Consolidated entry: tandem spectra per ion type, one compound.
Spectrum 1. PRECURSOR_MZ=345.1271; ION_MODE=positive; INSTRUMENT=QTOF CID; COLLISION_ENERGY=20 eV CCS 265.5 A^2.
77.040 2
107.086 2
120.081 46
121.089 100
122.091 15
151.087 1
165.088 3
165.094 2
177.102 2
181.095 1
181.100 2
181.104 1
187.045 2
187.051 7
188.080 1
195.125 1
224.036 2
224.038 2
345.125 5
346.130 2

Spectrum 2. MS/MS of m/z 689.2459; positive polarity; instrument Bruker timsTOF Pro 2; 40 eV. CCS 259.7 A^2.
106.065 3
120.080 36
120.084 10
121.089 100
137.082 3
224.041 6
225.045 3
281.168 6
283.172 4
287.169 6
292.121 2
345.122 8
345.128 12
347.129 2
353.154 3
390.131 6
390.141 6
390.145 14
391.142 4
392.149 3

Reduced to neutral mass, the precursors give 344.1198 from 345.1271 as [M+H]+; 344.1193 from 689.2459 as [2M+H]+.
Formula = C18H20N2O3S
Fragments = from the [2M+H]+ precursor, 121.089 C8H11N+; 120.080 C8H10N+
Smiles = S(=O)(=O)(Nc1ccc(C)cc1C)c1ccc(NC(=O)C2CC2)cc1
